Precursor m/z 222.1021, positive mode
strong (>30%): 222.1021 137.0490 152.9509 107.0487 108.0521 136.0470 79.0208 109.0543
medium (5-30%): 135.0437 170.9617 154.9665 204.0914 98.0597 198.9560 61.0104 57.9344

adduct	[M+H-2H2O]+
formula	C14H15N3O2
smiles	Cc1cccc(-c2nnc3n2CC(C(=O)O)CC3)c1
name	3-(3-methylphenyl)-5H,6H,7H,8H-[1,2,4]triazolo[4,3-a]pyridine-6-carboxylic acid
instrument	Orbitrap ID-X
collision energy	stepped or merged NCE 20/30/60
